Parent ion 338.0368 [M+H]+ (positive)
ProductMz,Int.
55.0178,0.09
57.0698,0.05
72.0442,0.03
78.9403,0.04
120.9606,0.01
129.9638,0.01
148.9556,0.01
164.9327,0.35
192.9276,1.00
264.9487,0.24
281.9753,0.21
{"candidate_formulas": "C10H15Cl2F2NO5 (0.0 ppm), C8H7F3N7O3P (-1.4 ppm), C8H11ClF3N3O6 (+2.0 ppm), C19H9ClFNO2 (-3.1 ppm), C13H17Cl2NO3S (-3.3 ppm); 56 CHNOPSFCl formulas within 5 ppm", "formula": "C13H17Cl2NO3S", "smiles": "CC(C)(C)NC(=O)CCS(=O)(=O)c1cc(Cl)ccc1Cl", "instrument": "Orbitrap ID-X", "collision_energy": "merged NCE 20/30/60"}
